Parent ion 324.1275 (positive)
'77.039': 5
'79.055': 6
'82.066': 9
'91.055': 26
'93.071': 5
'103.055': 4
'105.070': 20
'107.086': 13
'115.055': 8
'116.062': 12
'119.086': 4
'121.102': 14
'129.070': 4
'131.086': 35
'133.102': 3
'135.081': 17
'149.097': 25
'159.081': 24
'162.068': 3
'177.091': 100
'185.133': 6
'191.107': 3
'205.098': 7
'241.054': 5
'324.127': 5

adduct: [M+H]+
candidate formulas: C16H21NO4S (+3.4 ppm), C14H23F2NOS2 (+4.1 ppm), C9H21F3N3O4P (-6.0 ppm), C17H14FN5O (+6.1 ppm), C8H20ClF2N5O4 (+9.4 ppm); 44 CHNOPSFCl formulas within 10 ppm
formula: C16H21NO4S
fragments: 177.091 C11H13O2+, 159.081 C11H11O+, 149.097 C10H13O+, 131.086 C10H11+, 91.055 C7H7+
groups: carboxylic acid, sulfonamide, benzene ring, alkyne
smiles: S(=O)(=O)(c1c(C)cc(C)c(CC(=O)O)c1C)N(C)CC#CC
instrument: Bruker timsTOF Pro 2
collision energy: stepped 20/40/60 eV
ccs: 169.7
